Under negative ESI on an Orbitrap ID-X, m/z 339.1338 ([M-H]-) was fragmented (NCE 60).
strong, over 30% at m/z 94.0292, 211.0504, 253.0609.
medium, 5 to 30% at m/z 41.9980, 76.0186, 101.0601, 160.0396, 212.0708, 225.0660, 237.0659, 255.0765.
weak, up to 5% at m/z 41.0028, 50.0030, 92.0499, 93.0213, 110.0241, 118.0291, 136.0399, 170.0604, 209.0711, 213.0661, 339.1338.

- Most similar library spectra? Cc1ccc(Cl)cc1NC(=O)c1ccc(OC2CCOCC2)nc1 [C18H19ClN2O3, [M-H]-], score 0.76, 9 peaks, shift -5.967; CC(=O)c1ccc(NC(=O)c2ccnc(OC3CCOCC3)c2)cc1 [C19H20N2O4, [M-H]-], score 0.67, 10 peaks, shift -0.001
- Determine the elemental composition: C19H20N2O4
- Predicted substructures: amide, ketone, benzene ring, pyridine
- Report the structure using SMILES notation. CC(=O)c1cccc(NC(=O)c2ccc(OC3CCOCC3)nc2)c1
